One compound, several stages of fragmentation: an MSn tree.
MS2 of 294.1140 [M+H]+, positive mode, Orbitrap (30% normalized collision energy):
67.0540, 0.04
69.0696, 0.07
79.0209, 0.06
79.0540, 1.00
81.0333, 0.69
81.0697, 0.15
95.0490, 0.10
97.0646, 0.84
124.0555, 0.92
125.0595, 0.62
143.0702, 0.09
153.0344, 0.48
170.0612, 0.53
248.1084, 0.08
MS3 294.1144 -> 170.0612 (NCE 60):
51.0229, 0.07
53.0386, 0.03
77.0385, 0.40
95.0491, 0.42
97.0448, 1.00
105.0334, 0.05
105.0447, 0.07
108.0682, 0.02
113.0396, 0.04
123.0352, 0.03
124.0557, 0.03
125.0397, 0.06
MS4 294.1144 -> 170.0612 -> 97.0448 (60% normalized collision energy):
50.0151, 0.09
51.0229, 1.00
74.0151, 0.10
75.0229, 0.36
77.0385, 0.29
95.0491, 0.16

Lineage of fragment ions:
C15H17FNO4+ -(C7H8O2)-> C8H9FNO2+ -(C2H3NO2)-> C6H6F+
{"formula": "C15H16FNO4", "smiles": "O=C(O)C(NC(=O)C1CC2CCC1O2)c1ccccc1F"}
